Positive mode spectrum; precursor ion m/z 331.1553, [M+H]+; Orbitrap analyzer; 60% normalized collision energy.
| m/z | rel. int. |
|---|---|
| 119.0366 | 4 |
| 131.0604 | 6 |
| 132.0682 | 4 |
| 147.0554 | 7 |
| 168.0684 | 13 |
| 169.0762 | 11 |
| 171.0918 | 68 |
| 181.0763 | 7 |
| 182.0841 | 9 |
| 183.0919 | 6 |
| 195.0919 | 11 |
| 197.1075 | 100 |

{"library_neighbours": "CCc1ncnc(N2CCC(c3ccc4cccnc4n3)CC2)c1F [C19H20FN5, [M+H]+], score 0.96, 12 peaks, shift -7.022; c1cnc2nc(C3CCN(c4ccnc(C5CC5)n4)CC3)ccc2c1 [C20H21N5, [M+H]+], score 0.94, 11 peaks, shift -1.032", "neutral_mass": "330.1481", "candidate_formulas": "C20H18N4O (-0.1 ppm), C16H23FO6 (+0.5 ppm), C14H23ClF4N2 (-1.7 ppm), C13H24F2O7 (-3.0 ppm), C17H24F2O2S (+4.6 ppm); 26 CHNOPSFCl formulas within 5 ppm", "formula": "C20H18N4O", "fragments": "197.1075 C13H13N2+; 171.0918 C11H11N2+; 168.0684 C11H8N2+", "smiles": "C1CC(c2ccc3cccnc3n2)CCN1c1nccc2occc12"}
